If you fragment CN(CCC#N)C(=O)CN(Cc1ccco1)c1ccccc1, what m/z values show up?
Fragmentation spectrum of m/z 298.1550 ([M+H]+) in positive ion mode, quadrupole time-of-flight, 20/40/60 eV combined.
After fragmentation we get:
81.0340/100 [C5H5O+]|97.0767/8 [C5H9N2+]|106.0656/20 [C7H8N+]|118.0654/8 [C8H8N+]|130.0658/46 [C9H8N+]|144.0813/9 [C10H10N+]|154.0659/6 [C11H8N+]|155.0737/7 [C11H9N+]|167.0733/19 [C12H9N+]|168.0813/46 [C12H10N+]|186.0925/39 [C12H12NO+]|218.1296/6 [C12H16N3O+]|230.1295/8 [C13H16N3O+]|242.1296/18|254.1296/17 [C15H16N3O+]|280.1451/76 [C17H18N3O+]
